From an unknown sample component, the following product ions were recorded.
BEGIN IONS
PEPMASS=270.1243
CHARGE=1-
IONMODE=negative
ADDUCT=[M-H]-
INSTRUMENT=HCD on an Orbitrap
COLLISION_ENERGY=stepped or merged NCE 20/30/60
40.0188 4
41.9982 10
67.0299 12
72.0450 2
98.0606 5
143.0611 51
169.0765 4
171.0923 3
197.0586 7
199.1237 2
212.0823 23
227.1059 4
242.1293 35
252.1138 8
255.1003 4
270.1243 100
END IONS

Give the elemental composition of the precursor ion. C15H16N3O2-
Neutral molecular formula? C15H17N3O2
Structure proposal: CC(NC(=O)C1(O)CC1)c1ccc(-n2ccnc2)cc1
